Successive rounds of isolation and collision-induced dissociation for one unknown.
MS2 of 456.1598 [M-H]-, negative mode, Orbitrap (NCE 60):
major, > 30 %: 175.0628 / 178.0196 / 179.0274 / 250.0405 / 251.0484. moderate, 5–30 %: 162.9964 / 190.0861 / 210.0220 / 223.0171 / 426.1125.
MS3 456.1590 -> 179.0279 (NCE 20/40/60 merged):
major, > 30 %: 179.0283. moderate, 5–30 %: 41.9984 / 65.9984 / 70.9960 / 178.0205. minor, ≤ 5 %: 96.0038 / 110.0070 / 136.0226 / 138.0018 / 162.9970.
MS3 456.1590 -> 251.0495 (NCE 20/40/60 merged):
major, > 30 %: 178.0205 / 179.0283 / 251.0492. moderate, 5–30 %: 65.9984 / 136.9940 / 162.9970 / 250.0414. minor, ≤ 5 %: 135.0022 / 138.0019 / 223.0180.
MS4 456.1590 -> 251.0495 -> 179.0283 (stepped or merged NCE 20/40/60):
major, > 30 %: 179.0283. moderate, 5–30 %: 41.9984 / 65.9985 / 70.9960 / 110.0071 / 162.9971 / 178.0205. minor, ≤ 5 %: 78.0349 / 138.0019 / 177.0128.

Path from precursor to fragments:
C23H26N3O5S- -(C15H19NO4)-> C8H7N2OS-
C23H26N3O5S- -(C12H15NO2)-> C11H11N2O3S- -(C3H4O2)-> C8H7N2OS-
Formula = C23H27N3O5S
Smiles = CCOC(=O)c1sc2nc(CN3CCc4cc(OC)c(OC)cc4C3C)[nH]c(=O)c2c1C
